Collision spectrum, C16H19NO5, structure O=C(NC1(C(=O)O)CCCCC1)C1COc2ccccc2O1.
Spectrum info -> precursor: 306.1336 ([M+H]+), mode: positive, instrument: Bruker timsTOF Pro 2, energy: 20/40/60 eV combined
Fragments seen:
strong (>30%): 98.0969 [C6H12N+] 135.0447 [C8H7O2+] 260.1290 [C15H18NO3+]
medium (5-30%): 107.0497 [C7H7O+] 232.1342 [C14H18NO2+]
weak (<5%): 77.0389 [C6H5+] 79.0547 [C6H7+] 81.0705 [C6H9+]
